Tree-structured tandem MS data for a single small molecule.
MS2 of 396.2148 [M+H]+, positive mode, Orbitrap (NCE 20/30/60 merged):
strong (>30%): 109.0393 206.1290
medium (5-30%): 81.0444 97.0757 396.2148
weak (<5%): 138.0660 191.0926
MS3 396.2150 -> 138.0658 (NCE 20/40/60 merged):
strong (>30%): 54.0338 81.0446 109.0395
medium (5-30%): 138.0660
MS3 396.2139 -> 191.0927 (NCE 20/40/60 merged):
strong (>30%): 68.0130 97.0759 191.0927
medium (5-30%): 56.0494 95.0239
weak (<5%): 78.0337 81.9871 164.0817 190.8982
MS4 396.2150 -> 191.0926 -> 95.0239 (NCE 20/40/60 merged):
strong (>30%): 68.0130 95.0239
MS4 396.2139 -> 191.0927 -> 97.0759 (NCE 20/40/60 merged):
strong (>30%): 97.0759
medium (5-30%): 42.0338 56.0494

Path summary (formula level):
C20H26N7O2+ -(C14H18N4O)-> C6H8N3O+
C20H26N7O2+ -(C11H15N3O)-> C9H11N4O+ -(C5H8N2)-> C4H3N2O+
C20H26N7O2+ -(C11H15N3O)-> C9H11N4O+ -(C4H2N2O)-> C5H9N2+
What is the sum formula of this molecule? C20H25N7O2
Structure, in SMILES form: Cc1cc(C)n(-c2cc(OCC3CCN(C(=O)c4cncn4C)CC3)ncn2)n1
